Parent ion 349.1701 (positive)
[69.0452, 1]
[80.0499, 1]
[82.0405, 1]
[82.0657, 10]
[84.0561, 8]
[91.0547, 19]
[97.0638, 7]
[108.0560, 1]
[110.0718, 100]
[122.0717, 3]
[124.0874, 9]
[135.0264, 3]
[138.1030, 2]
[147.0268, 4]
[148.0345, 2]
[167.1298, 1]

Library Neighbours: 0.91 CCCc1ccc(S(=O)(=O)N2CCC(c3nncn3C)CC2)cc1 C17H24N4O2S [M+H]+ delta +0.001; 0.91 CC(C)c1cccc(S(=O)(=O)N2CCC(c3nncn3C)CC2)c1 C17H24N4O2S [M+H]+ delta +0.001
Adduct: [M+H]+
Formula: C17H24N4O2S
Fragments: 110.0718 C5H8N3+, 91.0547 C7H7+, 82.0657 C5H8N+
Smiles: CC(C)c1ccccc1S(=O)(=O)N1CCC(c2nncn2C)CC1
Instrument: Bruker timsTOF Pro 2
Collision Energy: 60 eV
Ccs: 181.2
